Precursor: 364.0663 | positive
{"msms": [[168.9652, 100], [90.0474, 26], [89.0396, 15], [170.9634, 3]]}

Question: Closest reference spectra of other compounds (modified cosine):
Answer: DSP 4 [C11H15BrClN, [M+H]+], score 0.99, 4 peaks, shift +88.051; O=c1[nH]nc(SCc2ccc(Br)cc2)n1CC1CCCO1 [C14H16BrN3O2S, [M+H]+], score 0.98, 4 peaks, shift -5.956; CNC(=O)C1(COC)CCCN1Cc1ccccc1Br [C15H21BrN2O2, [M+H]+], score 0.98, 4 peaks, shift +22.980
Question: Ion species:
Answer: [M+H]+
Question: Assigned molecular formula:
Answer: C16H18BrN3O2
Question: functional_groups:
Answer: amide; benzene ring; aryl bromide
Question: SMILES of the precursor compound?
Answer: CCCn1nc(C(=O)N(C)Cc2ccccc2Br)ccc1=O
Question: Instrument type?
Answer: Bruker timsTOF Pro 2
Question: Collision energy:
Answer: 60 eV
Question: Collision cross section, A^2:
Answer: 174.8
